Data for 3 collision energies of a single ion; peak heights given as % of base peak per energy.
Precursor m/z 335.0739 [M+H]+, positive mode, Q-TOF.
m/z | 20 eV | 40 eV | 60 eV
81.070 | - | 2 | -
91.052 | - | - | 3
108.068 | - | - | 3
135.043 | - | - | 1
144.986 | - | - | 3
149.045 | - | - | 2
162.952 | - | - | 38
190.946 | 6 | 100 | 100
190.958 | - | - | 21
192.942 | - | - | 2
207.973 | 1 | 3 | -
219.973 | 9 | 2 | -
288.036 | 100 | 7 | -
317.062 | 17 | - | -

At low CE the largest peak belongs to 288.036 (C13H13Cl2FNO+); by high CE, 190.946 (C7H2Cl2FO+) is largest.
Product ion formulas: 317.062 C14H16Cl2FN2O+; 288.036 C13H13Cl2FNO+; 190.946 C7H2Cl2FO+; 162.952 C6H2Cl2F+. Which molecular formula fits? C14H17Cl2FN2O2. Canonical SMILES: NCCC1(O)CCN(C(=O)c2cc(F)c(Cl)cc2Cl)CC1.
